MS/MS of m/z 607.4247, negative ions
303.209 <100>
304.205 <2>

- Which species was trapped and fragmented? [2M-H]-
- MONOISOTOPIC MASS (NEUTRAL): 304.2151
- Molecular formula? C18H28N2O2
- Instrument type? Bruker timsTOF Pro 2
- CE: 20 eV
- Collision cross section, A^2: 252.2
